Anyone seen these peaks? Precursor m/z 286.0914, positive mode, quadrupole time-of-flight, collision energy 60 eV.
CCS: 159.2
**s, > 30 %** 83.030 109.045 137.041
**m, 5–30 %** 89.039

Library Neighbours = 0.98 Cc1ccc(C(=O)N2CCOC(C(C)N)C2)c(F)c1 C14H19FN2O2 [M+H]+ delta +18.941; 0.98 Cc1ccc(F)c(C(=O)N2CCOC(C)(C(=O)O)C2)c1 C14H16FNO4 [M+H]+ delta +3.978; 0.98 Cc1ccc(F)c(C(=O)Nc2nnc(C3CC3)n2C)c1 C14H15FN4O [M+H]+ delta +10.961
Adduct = [M+H]+
Neutral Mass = 285.0835
Formula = C13H16FNO3S
Precursor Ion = C13H17FNO3S+
Smiles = C1CCS(=O)(=O)C1CNC(=O)c1ccc(C)cc1F
Name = N-[(1,1-dioxo-1lambda6-thiolan-2-yl)methyl]-2-fluoro-4-methylbenzamide
